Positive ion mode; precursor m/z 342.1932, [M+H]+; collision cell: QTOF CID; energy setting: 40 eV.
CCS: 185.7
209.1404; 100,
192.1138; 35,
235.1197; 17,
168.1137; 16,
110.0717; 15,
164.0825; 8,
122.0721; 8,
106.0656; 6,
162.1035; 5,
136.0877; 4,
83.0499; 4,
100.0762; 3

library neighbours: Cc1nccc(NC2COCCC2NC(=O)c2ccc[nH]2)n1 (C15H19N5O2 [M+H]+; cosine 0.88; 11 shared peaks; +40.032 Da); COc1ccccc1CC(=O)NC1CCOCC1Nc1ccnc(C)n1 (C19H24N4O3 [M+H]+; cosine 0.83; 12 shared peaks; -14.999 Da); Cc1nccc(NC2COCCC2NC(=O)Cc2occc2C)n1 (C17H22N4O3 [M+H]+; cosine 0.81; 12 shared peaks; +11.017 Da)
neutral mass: 341.1852
candidate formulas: C12H29Cl2N7 (-0.7 ppm), C18H23N5O2 (+2.2 ppm), C18H31NOS2 (+3.6 ppm), C14H31NO6S (-3.8 ppm), C10H28ClN9S (-5.2 ppm); 32 CHNOPSFCl formulas within 10 ppm
formula: C18H23N5O2
name: 3-cyclopropyl-N-[(3S,4S)-3-[(2-methylpyrimidin-4-yl)amino]oxan-4-yl]-1H-pyrrole-2-carboxamide
smiles: C1CC(NC(=O)c2[nH]ccc2C2CC2)C(Nc2ccnc(C)n2)CO1
